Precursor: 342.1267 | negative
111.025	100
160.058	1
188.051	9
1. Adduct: [M-H]-
2. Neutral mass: 343.1332
3. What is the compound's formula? C18H18FN3O3
4. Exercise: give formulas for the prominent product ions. 188.051 C11H7FNO-; 111.025 C6H4FO-
5. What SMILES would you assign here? O=C1CCCC(CNC(=O)c2ccc(Oc3ccc(F)cc3)nc2)N1
6. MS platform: Bruker timsTOF Pro 2
7. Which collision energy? 40 eV
8. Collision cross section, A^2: 191.5
